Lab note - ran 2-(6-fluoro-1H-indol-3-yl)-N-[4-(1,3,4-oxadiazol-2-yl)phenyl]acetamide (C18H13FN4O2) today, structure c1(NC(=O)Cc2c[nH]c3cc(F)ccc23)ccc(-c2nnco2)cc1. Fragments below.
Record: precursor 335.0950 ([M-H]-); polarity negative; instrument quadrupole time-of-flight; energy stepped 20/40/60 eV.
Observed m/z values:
m/z:117.046 h:409 assignment:C7H5N2-; m/z:146.042 h:141 assignment:C9H5FN-; m/z:148.057 h:315 assignment:C9H7FN-; m/z:160.052 h:67 assignment:C8H6N3O-; m/z:292.089 h:249; m/z:335.095 h:1000 assignment:C18H12FN4O2-
